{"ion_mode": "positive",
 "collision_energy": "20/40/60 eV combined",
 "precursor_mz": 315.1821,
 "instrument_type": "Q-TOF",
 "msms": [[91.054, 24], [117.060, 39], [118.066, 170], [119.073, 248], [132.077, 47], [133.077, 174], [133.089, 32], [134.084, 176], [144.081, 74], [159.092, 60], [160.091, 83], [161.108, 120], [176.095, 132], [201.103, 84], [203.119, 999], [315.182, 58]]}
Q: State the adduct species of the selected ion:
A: [M+H]+
Q: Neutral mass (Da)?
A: 314.1743
Q: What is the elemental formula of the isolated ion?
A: C17H23N4O2+
Q: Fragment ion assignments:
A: 203.119 C12H15N2O+; 134.084 C8H10N2+; 133.077 C8H9N2+; 119.073 C8H9N+; 118.066 C8H8N+
Q: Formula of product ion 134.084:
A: C8H10N2+
Q: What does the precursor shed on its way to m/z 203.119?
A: C5H8N2O
Q: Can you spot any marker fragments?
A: 91.054 = benzyl/tropylium
Q: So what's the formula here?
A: C17H22N4O2
Q: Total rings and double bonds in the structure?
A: 9
Q: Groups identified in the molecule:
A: amide; aniline nitrogen; benzene ring
Q: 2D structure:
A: CC(=O)N1CCc2cc(NC(C)c3nc(C(C)C)no3)ccc21
